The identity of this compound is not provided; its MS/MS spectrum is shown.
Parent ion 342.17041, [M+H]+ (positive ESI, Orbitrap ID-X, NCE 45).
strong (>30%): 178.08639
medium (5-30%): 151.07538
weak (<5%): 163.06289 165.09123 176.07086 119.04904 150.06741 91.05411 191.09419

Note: [M+H]+ assumed; M = 342.17041 - 1.0073 = 341.1631 Da.
Formula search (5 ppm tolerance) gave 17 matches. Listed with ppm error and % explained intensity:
C13H23N7O2S -0.8 ppm, 100%
C20H23NO4 +1.2 ppm, 100%
C17H24FNO5 -2.1 ppm, 100%
Equal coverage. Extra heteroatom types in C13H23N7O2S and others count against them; C20H23NO4 stands (+1.2 ppm, RDBE 10).
Which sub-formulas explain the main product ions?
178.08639 C10H12NO2+, loss of C10H12O2
165.09123 C10H13O2+, loss of C10H11NO2
163.06289 C9H9NO2+, loss of C11H15O2
151.07538 C9H11O2+, loss of C11H13NO2
So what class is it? Alkaloids and derivatives / Protoberberine alkaloids and derivatives
Structure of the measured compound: (+)-Corypalmine, C20H23NO4, c12c(ccc(OC)c1OC)CC1c3cc(OC)c(O)cc3CCN1C2.
